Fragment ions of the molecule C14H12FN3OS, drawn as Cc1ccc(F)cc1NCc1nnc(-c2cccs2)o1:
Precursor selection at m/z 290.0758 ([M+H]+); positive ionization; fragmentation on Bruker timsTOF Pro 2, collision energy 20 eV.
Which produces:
109.0113 : 2.6
110.9904 : 4.6
138.0719 : 100.0
153.0123 : 74.6
165.0123 : 6.9
290.0764 : 4.8
